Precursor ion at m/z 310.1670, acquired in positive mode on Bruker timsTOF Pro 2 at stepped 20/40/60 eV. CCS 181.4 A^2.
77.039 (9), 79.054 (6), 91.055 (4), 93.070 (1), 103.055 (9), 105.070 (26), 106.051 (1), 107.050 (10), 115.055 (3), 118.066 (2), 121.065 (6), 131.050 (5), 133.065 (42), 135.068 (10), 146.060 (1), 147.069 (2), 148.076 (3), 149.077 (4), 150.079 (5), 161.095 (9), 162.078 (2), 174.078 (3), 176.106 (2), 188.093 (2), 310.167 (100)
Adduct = [M+H]+
Formula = C17H19N5O
Precursor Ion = C17H20N5O+
Smiles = CCOc1ccc(C2CC2Nc2ccc3nnc(C)n3n2)cc1
Name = N-[(1R,2S)-2-(4-ethoxyphenyl)cyclopropyl]-3-methyl-[1,2,4]triazolo[4,3-b]pyridazin-6-amine
